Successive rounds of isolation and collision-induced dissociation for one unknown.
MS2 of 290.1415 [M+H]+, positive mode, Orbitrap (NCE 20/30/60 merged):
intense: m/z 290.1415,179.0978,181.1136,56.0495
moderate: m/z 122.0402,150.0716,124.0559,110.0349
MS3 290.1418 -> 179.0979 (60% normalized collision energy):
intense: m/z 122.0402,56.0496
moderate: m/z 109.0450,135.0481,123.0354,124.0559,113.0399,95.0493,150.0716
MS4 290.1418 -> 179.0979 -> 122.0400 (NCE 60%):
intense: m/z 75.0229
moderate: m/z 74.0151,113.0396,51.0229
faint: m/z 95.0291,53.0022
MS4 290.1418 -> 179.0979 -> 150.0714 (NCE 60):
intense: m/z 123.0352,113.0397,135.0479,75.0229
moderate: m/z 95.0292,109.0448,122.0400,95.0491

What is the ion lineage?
C14H17FN5O+ -(C4H5N3O)-> C10H12FN2+ -(C3H7N)-> C7H5FN+
C14H17FN5O+ -(C4H5N3O)-> C10H12FN2+ -(CH3N)-> C9H9FN+
formula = C14H16FN5O
smiles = O=C(Cn1cncn1)N1CCN(c2ccccc2F)CC1
